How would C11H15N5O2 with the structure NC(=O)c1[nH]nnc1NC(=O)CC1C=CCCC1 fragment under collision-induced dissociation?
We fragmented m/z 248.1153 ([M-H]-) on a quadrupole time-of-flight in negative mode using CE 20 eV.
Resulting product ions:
"m/z","Int. [%]"
"205.110","100"
"248.116","100"
"126.042","55"
"83.036","10"
"138.093","3"
